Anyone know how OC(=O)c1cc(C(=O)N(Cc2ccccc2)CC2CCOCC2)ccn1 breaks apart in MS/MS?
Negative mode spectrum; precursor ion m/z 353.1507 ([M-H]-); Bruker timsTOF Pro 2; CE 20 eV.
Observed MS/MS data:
strong (>30%): 309.161 [C19H21N2O2-] 353.152 [C20H21N2O4-]
medium (5-30%): 168.082 [C12H10N-] 211.087 [C13H11N2O-] 218.106 [C12H14N2O2-] 230.118 [C14H16NO2-]
weak (<5%): 78.036 [C5H4N-]
CCS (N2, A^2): 192.4
